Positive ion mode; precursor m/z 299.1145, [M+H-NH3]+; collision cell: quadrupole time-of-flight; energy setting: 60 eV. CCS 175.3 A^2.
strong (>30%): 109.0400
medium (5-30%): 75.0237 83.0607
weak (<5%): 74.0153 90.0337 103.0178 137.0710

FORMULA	C15H17N5O3
SMILES	CCn1nc(C)cc1C(=O)Nc1cccc(C(=O)NC(N)=O)c1
